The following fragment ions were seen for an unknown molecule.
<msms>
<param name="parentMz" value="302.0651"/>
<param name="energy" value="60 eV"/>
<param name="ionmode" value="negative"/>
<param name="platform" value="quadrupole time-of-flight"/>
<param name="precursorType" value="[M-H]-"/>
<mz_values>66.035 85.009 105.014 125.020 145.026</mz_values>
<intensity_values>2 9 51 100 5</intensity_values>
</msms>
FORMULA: C13H12F3NO4
NAME: 4-[3-(difluoromethyl)-2-fluorobenzoyl]morpholine-2-carboxylic acid
SMILES: O=C(O)C1CN(C(=O)c2cccc(C(F)F)c2F)CCO1
